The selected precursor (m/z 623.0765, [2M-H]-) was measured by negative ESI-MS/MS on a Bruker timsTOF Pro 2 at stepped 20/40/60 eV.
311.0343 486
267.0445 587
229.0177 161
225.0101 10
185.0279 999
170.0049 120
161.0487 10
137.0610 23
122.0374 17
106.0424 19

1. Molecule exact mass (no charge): 312.0416
2. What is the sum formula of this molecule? C12H12N2O6S
3. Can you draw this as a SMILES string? c1(S(=O)(=O)Nc2cnoc2)ccc(OC)c(CC(=O)O)c1
